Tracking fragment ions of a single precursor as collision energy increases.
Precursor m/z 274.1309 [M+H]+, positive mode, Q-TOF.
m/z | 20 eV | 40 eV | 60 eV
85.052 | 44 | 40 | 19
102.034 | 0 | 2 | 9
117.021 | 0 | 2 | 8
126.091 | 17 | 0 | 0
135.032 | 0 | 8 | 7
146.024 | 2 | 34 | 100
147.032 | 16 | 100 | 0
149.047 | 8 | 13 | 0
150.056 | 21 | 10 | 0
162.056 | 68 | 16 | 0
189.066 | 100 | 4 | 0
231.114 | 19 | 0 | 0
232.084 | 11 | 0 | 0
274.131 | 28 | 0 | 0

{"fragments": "232.084 C10H10N5O2+; 162.056 C9H8NO2+; 150.056 C8H8NO2+; 146.024 C8H4NO2+; 85.052 C2H5N4+", "formula": "C13H15N5O2", "smiles": "CCCn1nnnc1COc1ccc(C#N)cc1OC"}
